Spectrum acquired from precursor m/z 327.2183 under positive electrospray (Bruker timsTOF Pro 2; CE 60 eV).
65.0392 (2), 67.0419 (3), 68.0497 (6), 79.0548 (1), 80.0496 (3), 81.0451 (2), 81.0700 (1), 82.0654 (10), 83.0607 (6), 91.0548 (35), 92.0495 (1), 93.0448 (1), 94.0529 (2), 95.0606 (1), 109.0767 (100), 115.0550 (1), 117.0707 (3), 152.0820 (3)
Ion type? [M+H]+. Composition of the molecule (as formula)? C19H26N4O. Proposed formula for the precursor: C19H27N4O+. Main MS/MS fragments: 109.0767 C6H9N2+; 91.0548 C7H7+; 82.0654 C5H8N+. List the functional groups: urea; benzene ring; pyrazole. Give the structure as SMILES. Cn1cc(CCNC(=O)NC2(Cc3ccccc3)CCCC2)cn1.
